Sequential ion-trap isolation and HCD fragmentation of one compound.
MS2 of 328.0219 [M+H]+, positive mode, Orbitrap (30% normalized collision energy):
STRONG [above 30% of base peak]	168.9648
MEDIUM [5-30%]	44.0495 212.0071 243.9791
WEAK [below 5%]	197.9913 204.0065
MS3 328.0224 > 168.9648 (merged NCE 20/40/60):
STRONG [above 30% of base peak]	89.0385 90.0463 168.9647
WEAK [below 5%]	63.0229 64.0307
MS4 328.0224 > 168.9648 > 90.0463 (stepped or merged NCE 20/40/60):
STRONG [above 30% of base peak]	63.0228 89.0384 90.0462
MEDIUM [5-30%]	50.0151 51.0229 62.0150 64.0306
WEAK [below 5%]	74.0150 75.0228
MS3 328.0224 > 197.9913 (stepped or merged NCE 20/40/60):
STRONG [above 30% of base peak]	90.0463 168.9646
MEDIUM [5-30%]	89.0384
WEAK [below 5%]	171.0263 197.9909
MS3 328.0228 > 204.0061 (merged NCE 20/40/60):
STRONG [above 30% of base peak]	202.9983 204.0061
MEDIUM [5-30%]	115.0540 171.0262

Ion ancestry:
C11H15BrN5S+ -(C4H9N5S)-> C7H6Br+ -(Br)-> C7H6+
C11H15BrN5S+ -(C3H6N4S)-> C8H9BrN+
Deduce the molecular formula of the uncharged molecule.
C11H14BrN5S
Can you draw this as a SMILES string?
Cn1nnnc1SCCNCc1ccc(Br)cc1
